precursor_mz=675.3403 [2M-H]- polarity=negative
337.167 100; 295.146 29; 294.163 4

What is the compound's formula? C19H22N4O2
Which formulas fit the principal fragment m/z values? 337.167 C19H21N4O2-; 294.163 C18H20N3O-
Annotated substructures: amide; benzene ring; pyrrolidine; pyrimidine
Which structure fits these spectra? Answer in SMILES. Cc1ccc(C2CC2)c(C(=O)N2CCC(c3cc(O)nc(N)n3)C2)c1
Instrument: Bruker timsTOF Pro 2
CE: 60 eV
Collision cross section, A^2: 285.0
